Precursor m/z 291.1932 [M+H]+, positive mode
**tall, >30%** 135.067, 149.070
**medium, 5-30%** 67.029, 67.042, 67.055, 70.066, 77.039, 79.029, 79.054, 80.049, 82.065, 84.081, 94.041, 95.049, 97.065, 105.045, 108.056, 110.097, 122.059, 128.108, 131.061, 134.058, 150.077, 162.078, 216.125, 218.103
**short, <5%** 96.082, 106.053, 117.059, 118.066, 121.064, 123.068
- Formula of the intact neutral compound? C14H22N6O
- What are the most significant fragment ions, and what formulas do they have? 162.078 C7H8N5+, 150.077 C6H8N5+, 135.067 C6H7N4+, 122.059 C7H8NO+, 77.039 C6H5+
- Substructure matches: tertiary amine
- Structure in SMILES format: Cc1nnc2ccc(NCC3(N(C)C)CCOCC3)nn12
- Instrument: Bruker timsTOF Pro 2
- CE: 60 eV
- CCS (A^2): 174.6
